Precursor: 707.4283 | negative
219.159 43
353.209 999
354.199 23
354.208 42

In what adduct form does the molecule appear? [2M-H]-
Molecular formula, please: C19H26N6O
Top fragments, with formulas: 353.209 C19H25N6O-
How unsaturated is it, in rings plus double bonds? 10
Instrument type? Bruker timsTOF Pro 2
Which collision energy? 20/40/60 eV combined
Collision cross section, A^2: 267.3
